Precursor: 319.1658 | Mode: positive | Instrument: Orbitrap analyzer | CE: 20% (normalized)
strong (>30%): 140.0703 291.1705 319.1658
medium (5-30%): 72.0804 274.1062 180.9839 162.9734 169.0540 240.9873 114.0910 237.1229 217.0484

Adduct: [M+H]+
Formula: C17H22N2O4
Precursor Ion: C17H23N2O4+
Fragments: 291.1705 C16H23N2O3+; 274.1062 C15H16NO4+; 140.0703 C7H10NO2+; 114.0910 C6H12NO+; 72.0804 C4H10N+
Neutral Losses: CO (carbon monoxide) to 291.1705
Groups: imide; tertiary amine; benzene ring; morpholine
Smiles: CCCOc1ccccc1N1C(=O)CC(N2CCOCC2)C1=O
Name: 3-(4-morpholinyl)-1-(2-propoxyphenyl)-2,5-pyrrolidinedione
